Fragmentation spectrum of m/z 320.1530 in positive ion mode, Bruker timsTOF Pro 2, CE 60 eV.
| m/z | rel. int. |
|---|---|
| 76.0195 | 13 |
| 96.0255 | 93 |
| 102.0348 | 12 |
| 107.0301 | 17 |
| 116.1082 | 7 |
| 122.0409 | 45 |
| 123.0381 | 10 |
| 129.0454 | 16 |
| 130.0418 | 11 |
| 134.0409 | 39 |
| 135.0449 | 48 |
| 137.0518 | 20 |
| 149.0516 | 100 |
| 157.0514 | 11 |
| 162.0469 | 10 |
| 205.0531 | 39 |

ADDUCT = [M+H]+
FORMULA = C15H18FN5O2
PRECURSOR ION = C15H19FN5O2+
SMILES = CCC1COCCN1C(=O)Nc1ccn(-c2ncccc2F)n1
NAME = 3-ethyl-N-[1-(3-fluoropyridin-2-yl)-1H-pyrazol-3-yl]morpholine-4-carboxamide
